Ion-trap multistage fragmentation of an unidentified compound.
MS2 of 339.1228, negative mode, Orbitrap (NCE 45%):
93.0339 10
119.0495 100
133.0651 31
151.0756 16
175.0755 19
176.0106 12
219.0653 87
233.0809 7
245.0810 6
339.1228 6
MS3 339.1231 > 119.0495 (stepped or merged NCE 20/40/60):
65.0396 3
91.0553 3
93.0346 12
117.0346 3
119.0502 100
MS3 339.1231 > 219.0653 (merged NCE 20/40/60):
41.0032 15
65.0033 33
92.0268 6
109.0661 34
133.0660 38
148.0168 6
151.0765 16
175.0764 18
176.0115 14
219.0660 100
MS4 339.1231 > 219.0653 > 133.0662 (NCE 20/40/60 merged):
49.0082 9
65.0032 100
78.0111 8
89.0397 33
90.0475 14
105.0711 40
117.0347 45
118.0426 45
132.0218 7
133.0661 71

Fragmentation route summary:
C20H19O5- -(C12H12O4)-> C8H7O-
C20H19O5- -(C8H8O)-> C12H11O4- -(C3H2O3)-> C9H9O-
By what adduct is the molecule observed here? [M-H]-
Anyone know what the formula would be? C20H20O5
How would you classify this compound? Flavonoids
Structure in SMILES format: CC(C)=CCc1c(O)cc(O)c2c1OC(c1ccc(O)cc1)CC2=O
What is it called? 8-Prenylnaringenin
